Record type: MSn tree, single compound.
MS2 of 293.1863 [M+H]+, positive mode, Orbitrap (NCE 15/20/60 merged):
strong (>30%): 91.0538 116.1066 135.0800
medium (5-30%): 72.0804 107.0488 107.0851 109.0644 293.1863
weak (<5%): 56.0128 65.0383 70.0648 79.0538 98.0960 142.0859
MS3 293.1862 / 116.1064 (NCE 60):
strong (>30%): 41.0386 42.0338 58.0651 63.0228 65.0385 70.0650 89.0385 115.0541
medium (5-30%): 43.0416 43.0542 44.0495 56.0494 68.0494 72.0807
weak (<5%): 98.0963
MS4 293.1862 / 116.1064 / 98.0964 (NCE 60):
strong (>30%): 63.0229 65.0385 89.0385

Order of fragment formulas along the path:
C16H25N2O3+, minus C10H11NO2 gives C6H14NO+, minus H2O gives C6H12N+
{"formula": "C16H24N2O3", "smiles": "CCOc1ccccc1CNC(=O)N1CCCOC(C)C1"}
